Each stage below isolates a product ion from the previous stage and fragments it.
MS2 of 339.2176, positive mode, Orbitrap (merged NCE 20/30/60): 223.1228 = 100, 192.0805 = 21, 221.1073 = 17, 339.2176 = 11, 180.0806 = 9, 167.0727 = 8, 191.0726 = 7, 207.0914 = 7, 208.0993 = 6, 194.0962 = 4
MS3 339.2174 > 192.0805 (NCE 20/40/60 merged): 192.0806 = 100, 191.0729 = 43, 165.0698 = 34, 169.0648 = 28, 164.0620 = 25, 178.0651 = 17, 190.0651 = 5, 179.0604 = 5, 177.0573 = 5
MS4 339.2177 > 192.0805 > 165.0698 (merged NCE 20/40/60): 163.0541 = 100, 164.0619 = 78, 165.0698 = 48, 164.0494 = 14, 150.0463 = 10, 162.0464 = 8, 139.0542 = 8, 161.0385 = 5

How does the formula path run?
C20H27N4O+ -(C6H17N3O)-> C14H10N+ -(CHN)-> C13H9+
Q: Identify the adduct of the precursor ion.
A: [M+H]+
Q: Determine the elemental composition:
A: C20H26N4O
Q: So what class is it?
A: Organoheterocyclic compounds > Quinolines and derivatives > Indoloquinolines
Q: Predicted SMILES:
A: CCN(CC)C(=O)NC1C=C2c3cccc4[nH]cc(c34)CC2N(C)C1
Q: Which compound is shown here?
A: Lisuride
